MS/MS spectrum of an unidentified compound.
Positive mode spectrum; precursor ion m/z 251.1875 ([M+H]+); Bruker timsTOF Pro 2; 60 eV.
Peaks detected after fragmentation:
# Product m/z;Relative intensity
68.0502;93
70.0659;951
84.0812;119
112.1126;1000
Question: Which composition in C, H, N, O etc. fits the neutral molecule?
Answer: C13H22N4O
Question: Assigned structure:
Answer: CCCN1CCCC1C(=O)Nc1cc(C)nn1C
